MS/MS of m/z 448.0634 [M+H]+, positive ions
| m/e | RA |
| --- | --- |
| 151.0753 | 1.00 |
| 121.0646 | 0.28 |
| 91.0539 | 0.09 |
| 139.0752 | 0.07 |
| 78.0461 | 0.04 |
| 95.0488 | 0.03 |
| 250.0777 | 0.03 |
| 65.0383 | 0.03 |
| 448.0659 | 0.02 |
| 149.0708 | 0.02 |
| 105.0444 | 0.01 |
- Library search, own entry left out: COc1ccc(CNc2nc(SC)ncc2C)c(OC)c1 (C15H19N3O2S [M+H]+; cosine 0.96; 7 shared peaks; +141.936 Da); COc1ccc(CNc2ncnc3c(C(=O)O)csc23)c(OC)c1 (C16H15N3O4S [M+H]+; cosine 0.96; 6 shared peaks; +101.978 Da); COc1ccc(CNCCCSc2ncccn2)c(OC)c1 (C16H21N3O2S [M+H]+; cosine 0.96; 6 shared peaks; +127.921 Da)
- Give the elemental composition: C19H17N3O6S2
- The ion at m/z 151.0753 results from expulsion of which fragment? C10H7N3O4S2
- Any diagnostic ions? 121.0646 = methoxybenzyl; 91.0539 = benzyl/tropylium
- Unsaturation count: 13
- In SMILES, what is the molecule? COc1ccc(CN(c2nccs2)S(=O)(=O)c2ccc3[nH]c(=O)oc3c2)c(OC)c1
- Identity: N-(2,4-Dimethoxybenzyl)-2-oxo-N-(thiazol-2-yl)-2,3-dihydrobenzo[d]oxazole-6-sulfonamide
- MS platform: Orbitrap ID-X
- Which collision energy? NCE 20/30/60 merged
